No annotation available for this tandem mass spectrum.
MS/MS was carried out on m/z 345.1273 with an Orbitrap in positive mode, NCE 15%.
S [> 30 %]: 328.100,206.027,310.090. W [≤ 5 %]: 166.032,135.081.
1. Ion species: [M+H]+
2. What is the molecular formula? C18H20N2O3S
3. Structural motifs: amide, benzene ring, thiophene
4. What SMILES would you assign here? Cc1cc(C)cc(OCC(=O)Nc2sc3c(c2C(N)=O)CCC3)c1
5. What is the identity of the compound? 2-{[(3,5-dimethylphenoxy)acetyl]amino}-5,6-dihydro-4H-cyclopenta[b]thiophene-3-carboxamide
